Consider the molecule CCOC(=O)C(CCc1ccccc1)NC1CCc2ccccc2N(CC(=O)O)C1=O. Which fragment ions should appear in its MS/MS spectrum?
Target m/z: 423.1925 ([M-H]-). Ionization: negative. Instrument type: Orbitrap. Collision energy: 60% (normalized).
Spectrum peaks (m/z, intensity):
Mz = [91.0548, 94.0292, 106.0655, 116.0501, 118.0657, 128.0501, 130.0657, 132.0447, 136.0397, 142.0656, 144.0447, 144.0814, 145.0654, 146.0606, 146.0965, 156.0809, 158.0598, 160.0762, 172.0758, 174.0914];
rel = [96, 10, 11, 100, 12, 6, 61, 8, 8, 15, 16, 45, 16, 24, 9, 13, 7, 32, 22, 16];
ion = ["C7H7-", "C5H4NO-", "C7H8N-", "C8H6N-", "C8H8N-", "C9H6N-", "C9H8N-", "C8H6NO-", "C7H6NO2-", "C10H8N-", "C9H6NO-", "C10H10N-", "C10H9O-", "C9H8NO-", "C10H12N-", "C11H10N-", "C10H8NO-", "C10H10NO-", "C11H10NO-", "C11H12NO-"]
